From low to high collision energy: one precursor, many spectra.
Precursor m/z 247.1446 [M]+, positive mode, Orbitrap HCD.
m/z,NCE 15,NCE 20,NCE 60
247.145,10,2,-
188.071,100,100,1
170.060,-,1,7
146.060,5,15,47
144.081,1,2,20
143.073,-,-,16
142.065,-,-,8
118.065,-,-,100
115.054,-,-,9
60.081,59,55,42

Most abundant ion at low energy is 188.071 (C11H10NO2+); at high energy it is 118.065 (C8H8N+).
1. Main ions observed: 188.071 C11H10NO2+, 144.081 C10H10N+, 143.073 C10H9N+, 118.065 C8H8N+, 60.081 C3H10N+
2. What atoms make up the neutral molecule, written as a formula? C14H19N2O2+
3. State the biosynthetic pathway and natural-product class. Alkaloids; Tryptophan alkaloids; Simple indole alkaloids
4. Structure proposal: C[N+](C)(C)C(Cc1c[nH]c2ccccc12)C(=O)O
5. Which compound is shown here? Hypaphorine
